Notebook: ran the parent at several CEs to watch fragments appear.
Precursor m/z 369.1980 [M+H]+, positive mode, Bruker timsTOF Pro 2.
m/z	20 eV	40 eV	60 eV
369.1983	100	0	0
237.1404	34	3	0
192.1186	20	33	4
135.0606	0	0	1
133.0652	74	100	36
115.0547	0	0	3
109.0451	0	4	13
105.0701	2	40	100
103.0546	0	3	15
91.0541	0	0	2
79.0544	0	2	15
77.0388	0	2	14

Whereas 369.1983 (C22H26FN2O2+) is the most intense fragment under gentle conditions, 105.0701 (C8H9+) prevails under harsh ones.
1. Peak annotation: 237.1404 C13H18FN2O+, 192.1186 C12H15FN+, 133.0652 C9H9O+, 109.0451 C7H6F+, 105.0701 C8H9+, 103.0546 C8H7+, 79.0544 C6H7+, 77.0388 C6H5+
2. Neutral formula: C22H25FN2O2
3. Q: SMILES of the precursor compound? O=C(CN1CCCC1Cc1ccc(F)cc1)NC1CCOc2ccccc21
